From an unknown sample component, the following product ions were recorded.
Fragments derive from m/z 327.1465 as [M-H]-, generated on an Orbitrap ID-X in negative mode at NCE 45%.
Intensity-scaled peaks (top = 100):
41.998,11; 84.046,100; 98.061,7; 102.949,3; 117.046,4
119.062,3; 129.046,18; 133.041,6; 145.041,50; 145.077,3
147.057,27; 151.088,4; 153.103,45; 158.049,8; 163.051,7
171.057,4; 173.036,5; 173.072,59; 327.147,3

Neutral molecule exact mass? 328.1535. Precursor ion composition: C17H19N4O3-. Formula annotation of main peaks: 173.072 C10H9N2O-; 145.041 C8H5N2O-; 84.046 C4H6NO-. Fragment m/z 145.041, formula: C8H5N2O-. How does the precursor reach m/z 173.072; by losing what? C7H10N2O2. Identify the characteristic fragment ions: 41.998 = cyanate. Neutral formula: C17H20N4O3. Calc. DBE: 10. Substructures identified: amide, lactam, pyridine, piperazine. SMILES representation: C1(=O)CC(C(=O)N2CCN(C(=O)C3CC3)CC2)c2cccnc2N1.
